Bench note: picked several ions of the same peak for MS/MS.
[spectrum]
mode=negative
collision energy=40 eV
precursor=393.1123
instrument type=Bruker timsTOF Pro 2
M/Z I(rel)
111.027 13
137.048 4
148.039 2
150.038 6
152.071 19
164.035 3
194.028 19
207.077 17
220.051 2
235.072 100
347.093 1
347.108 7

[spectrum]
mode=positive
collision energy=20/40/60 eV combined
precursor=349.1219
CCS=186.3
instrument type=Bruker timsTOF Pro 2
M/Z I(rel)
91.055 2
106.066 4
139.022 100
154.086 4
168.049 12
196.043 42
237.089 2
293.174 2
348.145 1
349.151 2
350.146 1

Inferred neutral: 348.1141 from 393.1123 as [M+HCOO]-; 348.1146 from 349.1219 as [M+H]+
1. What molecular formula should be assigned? C17H20N2O4S
2. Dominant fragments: from the [M+H]+ precursor, 196.043 C9H10NO2S+; 168.049 C8H10NOS+; 154.086 C8H12NO2+; 139.022 C7H7OS+; 106.066 C7H8N+
3. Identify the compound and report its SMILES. COc1cc(NC(=O)CNC(=O)c2cc(C)c(C)s2)cc(OC)c1
